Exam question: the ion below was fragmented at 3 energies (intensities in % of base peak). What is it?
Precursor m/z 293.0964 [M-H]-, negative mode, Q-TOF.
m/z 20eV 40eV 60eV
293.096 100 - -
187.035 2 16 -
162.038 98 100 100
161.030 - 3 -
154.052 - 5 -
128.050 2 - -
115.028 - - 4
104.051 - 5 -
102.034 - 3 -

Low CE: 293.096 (C14H17N2O3S-) most intense. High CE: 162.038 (C9H8NS-) most intense.
Peak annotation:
187.035 C10H7N2S-; 162.038 C9H8NS-
Which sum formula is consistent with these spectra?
C14H18N2O3S
What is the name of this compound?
N-(1-hydroxy-3-methoxypropan-2-yl)-4-(5-methylthiophen-2-yl)-1H-pyrrole-3-carboxamide
Give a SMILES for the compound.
COCC(CO)NC(=O)c1c[nH]cc1-c1ccc(C)s1
